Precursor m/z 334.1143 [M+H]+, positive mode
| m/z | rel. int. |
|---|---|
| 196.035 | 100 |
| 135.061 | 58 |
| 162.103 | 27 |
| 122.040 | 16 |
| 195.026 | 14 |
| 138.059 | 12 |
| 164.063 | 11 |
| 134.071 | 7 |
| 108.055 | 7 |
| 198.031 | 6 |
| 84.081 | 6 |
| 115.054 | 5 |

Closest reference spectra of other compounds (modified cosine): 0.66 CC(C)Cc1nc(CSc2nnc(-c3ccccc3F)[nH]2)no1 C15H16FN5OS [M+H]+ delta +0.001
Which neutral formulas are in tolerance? C15H16FN5OS (+3.2 ppm), C9H18F3N5O3S (-3.7 ppm), C10H22F2N3O3PS (-5.2 ppm), C18H15N5S (+6.6 ppm); 65 CHNOPSFCl formulas within 10 ppm
What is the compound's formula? C15H16FN5OS
Structure, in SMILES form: CC(C)(C)c1nc(CSc2nnc(-c3ccccc3F)[nH]2)no1
Instrument: Bruker timsTOF Pro 2
CE: 40 eV
Collision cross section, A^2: 177.5
